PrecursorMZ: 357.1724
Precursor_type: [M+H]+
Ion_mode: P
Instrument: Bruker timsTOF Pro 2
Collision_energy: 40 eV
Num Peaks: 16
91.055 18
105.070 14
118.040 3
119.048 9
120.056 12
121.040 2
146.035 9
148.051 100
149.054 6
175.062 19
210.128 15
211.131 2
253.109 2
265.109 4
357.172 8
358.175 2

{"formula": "C22H20N4O", "smiles": "O=C(c1cnc2[nH]cnc2c1)N(CCc1ccccc1)Cc1ccccc1"}
